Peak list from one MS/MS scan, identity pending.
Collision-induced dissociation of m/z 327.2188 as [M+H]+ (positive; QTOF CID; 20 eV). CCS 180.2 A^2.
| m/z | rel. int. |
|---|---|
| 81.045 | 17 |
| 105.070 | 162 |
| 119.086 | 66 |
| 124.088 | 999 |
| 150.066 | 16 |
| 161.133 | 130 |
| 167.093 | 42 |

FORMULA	C19H26N4O
SMILES	C(c1cnccn1)N(C)C(=O)NC(c1ccccc1C)C(C)(C)C
